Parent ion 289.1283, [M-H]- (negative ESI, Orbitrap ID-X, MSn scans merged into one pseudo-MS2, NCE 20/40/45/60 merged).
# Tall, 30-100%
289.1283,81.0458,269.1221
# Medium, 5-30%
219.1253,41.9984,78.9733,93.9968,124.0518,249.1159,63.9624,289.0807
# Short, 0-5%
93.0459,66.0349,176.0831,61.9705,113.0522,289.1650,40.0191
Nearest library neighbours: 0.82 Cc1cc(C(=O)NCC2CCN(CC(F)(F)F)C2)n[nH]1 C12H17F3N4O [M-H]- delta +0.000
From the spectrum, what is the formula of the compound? C12H17F3N4O
Which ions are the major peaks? 269.1221 C12H15F2N4O-; 219.1253 C11H15N4O-; 124.0518 C5H6N3O-; 81.0458 C4H5N2-; 41.9984 CNO-
Parent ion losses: FH (hydrogen fluoride) to 269.1221
Substructure-indicative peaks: 41.9984 = cyanate
Inferred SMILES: Cc1ncc(C(=O)NC2CCN(CC(F)(F)F)CC2)[nH]1
